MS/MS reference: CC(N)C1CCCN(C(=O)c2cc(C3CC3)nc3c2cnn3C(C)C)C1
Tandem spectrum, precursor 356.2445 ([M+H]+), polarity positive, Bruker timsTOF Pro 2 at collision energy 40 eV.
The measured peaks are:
158.072 (0.09)
160.088 (0.05)
186.067 (0.13)
200.119 (0.93)
228.114 (1.00)
269.141 (0.08)
297.172 (0.13)
339.219 (0.05)
